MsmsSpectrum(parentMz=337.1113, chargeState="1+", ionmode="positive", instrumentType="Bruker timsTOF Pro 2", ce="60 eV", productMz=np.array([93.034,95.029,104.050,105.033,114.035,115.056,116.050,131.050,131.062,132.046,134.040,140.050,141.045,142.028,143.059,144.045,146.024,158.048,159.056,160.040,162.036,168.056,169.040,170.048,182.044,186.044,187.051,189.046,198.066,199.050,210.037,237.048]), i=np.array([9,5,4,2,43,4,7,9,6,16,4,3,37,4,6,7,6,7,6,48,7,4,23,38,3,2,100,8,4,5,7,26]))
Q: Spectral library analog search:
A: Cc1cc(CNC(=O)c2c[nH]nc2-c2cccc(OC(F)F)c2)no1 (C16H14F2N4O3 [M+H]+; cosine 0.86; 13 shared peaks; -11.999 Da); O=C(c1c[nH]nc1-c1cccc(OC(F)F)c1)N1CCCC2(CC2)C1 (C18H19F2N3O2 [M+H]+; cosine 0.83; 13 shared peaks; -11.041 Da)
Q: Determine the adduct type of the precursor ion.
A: [M+H]+
Q: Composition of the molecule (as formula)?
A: C15H14F2N4O3
Q: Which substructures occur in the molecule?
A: amide; lactam; benzene ring; piperazine; pyrazole
Q: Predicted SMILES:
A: O=C1CN(C(=O)c2c[nH]nc2-c2cccc(OC(F)F)c2)CCN1
